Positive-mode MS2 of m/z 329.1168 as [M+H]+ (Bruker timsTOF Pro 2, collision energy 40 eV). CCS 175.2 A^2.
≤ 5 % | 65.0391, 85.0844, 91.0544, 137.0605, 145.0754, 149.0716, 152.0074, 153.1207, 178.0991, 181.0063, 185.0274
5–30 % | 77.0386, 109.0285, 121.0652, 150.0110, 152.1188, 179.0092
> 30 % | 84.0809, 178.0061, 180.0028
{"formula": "C17H17ClN4O", "smiles": "c12ccc(Cl)cc1[nH]cc2C(=O)N1CCCC(n2cccn2)C1", "name": "6-chloro-3-[3-(1H-pyrazol-1-yl)piperidine-1-carbonyl]-1H-indole"}
